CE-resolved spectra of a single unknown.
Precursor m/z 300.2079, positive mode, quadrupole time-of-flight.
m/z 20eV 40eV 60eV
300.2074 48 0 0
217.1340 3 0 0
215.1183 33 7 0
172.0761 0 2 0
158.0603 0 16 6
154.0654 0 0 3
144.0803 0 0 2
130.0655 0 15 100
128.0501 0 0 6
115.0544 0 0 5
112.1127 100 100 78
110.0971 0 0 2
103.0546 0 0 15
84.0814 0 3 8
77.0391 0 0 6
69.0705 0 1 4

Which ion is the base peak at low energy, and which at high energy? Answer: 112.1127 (C7H14N+) and 130.0655 (C9H8N+), respectively.
Adduct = [M+H]+
Fragments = 215.1183 C13H15N2O+; 158.0603 C10H8NO+; 130.0655 C9H8N+; 112.1127 C7H14N+
Formula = C18H25N3O
Smiles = CN(CCN1CCCCC1)Cc1cc(=O)[nH]c2ccccc12
